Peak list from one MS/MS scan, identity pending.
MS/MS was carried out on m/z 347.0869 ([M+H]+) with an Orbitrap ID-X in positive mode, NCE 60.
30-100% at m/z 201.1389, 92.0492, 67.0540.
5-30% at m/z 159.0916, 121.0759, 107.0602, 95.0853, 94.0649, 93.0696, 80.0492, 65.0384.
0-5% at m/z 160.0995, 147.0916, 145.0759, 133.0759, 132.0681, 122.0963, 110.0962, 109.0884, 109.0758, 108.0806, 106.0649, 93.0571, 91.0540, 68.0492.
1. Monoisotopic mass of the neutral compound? 346.0793
2. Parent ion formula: C16H20BrN4+
3. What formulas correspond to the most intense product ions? 201.1389 C13H17N2+; 159.0916 C10H11N2+; 107.0602 C6H7N2+; 95.0853 C7H11+; 93.0696 C7H9+; 92.0492 C6H6N+; 80.0492 C5H6N+; 67.0540 C5H7+
4. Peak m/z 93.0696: C7H9+
5. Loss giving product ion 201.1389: C3H3BrN2
6. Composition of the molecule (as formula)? C16H19BrN4
7. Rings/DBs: 9
8. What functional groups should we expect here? tertiary amine; pyridine; piperidine; pyrrolidine; pyrazole; aryl bromide
9. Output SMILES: Brc1cnn(C2CC3CCC(C2)N3Cc2ccncc2)c1
